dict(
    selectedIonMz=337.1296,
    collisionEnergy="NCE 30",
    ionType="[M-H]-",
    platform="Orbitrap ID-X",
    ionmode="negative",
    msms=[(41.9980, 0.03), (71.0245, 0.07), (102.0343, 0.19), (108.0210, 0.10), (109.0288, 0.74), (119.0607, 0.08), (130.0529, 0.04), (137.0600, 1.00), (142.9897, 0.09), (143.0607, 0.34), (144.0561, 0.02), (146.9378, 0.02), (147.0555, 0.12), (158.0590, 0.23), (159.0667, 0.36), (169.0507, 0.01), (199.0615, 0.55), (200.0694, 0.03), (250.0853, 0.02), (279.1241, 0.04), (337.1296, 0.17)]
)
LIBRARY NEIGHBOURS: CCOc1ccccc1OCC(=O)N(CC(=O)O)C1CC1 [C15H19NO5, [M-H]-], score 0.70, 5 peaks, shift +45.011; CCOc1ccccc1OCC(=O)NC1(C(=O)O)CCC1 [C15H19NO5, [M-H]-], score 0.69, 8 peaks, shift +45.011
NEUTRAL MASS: 338.1379
FORMULA: C18H18N4O3
FRAGMENTS: 199.0615 C10H7N4O-; 137.0600 C8H9O2-; 109.0288 C6H5O2-
SMILES: CCOc1ccccc1OCC(=O)NN=C1N=C(N)c2ccccc21
